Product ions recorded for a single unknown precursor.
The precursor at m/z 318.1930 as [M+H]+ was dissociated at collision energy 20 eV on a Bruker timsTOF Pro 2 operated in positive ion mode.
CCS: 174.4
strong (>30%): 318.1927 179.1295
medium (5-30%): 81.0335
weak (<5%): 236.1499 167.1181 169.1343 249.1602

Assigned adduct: [M+H]+. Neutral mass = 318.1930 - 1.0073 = 317.1857 Da.
Elemental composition C16H23N5O2 (+1.7 ppm, RDBE 8), picked from 15 formulas within 10 ppm.
Here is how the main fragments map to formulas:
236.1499 C11H18N5O+, loss of C5H6O
179.1295 C9H15N4+, loss of C7H9NO2
169.1343 C9H17N2O+, loss of C7H7N3O
167.1181 C9H15N2O+, loss of C7H9N3O
81.0335 C5H5O+, loss of C11H19N5O
This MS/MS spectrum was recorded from o1cccc1CN(C)C(=O)CN1CCCC(Cn2cncn2)C1, which has the formula C16H23N5O2.
